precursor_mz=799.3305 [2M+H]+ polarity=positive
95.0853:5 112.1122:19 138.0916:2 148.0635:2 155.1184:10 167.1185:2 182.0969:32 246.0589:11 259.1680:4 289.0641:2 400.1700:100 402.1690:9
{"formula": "C21H25N3O3S", "precursor_ion": "C42H51N6O6S2+", "fragments": "246.0589 C13H12NO2S+; 155.1184 C8H15N2O+; 112.1122 C7H14N+", "rdbe": "11", "smiles": "O=C(NCc1ccccc1NS(=O)(=O)c1ccccc1)N1CC(CC2CC2)C1", "name": "N-[(2-benzenesulfonamidophenyl)methyl]-3-(cyclopropylmethyl)azetidine-1-carboxamide", "instrument": "Bruker timsTOF Pro 2", "collision_energy": "20/40/60 eV combined", "ccs": "281.9"}
